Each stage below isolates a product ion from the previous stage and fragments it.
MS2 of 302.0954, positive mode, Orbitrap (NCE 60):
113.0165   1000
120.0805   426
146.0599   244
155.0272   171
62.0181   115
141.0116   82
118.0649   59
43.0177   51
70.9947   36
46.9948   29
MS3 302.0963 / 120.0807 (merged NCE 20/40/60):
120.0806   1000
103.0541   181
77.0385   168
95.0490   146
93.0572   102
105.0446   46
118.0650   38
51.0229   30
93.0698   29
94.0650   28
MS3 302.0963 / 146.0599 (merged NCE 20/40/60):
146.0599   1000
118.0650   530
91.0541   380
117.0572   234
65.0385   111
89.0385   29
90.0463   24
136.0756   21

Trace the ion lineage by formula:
C15H16N3O2S+, minus C7H6N2O2S gives C8H10N+
C15H16N3O2S+, minus C6H8N2OS gives C9H8NO+
ADDUCT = [M+H]+
FORMULA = C15H15N3O2S
SMILES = CC(=O)Nc1nc(CC(=O)N2CCc3ccccc32)cs1
